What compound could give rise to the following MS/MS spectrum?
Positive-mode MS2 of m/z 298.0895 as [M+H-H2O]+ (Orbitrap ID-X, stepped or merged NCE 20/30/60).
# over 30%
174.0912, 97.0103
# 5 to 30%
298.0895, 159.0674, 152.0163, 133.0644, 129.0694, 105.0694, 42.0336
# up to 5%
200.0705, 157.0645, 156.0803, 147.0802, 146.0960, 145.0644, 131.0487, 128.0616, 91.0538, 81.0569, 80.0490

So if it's [M+H-H2O]+, the molecule itself is 298.0895 + 17.0033 = 315.0928 Da.
How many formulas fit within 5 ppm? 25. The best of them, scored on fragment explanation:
C17H17NO3S -0.4 ppm, 100%
C8H19FN5O3PS -0.8 ppm, 100%
C14H18FNO4S -4.0 ppm, 100%
C10H14FN7O2S +4.5 ppm, 100%
Tied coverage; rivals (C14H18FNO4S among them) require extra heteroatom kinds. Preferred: C17H17NO3S, -0.4 ppm, RDBE 10.
Product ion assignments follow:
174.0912 C11H12NO+, loss of C6H4OS
159.0674 C10H9NO+, loss of C7H7OS
133.0644 C9H9O+, loss of C8H7NOS
105.0694 C8H9+, loss of C9H7NO2S
97.0103 C5H5S+, loss of C12H11NO2
Explained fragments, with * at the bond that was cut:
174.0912 *NCC(*)(C)c1cc2ccccc2o1
97.0103 *Cc1ccsc1
The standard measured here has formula C17H17NO3S and structure c1cscc1CC(=O)NCC(C)(O)c1cc2ccccc2o1.
